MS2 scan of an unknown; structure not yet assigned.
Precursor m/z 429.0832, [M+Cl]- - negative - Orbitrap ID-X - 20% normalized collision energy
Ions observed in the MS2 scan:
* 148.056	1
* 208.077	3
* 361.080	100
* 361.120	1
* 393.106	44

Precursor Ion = C19H17ClF3N2O4-
Fragments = 393.106 C19H16F3N2O4-; 361.080 C18H12F3N2O3-; 208.077 C14H10NO-
Formula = C19H17F3N2O4
Groups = amide; methoxy; carbamate; benzene ring; aryl fluoride
Smiles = COC(=O)N1CCc2ccc(F)cc2C1C(=O)Nc1cccc(OC(F)F)c1
